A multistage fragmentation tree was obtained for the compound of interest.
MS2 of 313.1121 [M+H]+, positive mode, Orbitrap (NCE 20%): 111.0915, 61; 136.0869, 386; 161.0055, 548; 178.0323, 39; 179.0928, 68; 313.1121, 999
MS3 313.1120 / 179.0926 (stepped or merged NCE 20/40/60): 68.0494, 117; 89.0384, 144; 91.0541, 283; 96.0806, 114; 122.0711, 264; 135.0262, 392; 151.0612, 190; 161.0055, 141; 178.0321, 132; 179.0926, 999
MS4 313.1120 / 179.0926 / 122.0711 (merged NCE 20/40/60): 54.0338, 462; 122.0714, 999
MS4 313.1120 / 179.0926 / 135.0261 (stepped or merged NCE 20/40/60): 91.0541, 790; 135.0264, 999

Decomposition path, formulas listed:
C16H17N4OS+, minus C8H6S gives C8H11N4O+, minus C2H3NO gives C6H8N3+
Question: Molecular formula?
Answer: C16H16N4OS
Question: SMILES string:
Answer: n1(CC)ncc(C=NNC(=O)c2csc3ccccc23)c1C
